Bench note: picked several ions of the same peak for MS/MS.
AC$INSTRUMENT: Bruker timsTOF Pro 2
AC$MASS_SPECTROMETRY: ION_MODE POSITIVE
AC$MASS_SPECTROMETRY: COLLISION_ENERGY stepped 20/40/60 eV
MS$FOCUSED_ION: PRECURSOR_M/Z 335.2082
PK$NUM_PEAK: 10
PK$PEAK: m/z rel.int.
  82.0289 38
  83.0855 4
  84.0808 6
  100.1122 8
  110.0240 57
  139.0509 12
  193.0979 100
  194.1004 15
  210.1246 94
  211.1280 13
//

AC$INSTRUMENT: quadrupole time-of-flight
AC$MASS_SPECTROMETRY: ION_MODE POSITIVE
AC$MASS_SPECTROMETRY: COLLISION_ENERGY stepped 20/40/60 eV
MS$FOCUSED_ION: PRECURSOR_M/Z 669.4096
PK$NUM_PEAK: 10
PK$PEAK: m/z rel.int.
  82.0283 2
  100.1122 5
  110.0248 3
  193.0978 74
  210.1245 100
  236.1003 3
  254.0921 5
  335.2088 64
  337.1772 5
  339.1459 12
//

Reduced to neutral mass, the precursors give 334.2009 from 335.2082 as [M+H]+, 334.2012 from 669.4096 as [2M+H]+.
Formula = C17H26N4O3
Fragments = from the [2M+H]+ precursor, 335.2088 C17H27N4O3+, 210.1245 C10H16N3O2+, 193.0978 C10H13N2O2+, 100.1122 C6H14N+
Smiles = Cc1cc(C(=O)N2CCC(NC(=O)NC3CCCCC3)CC2)on1
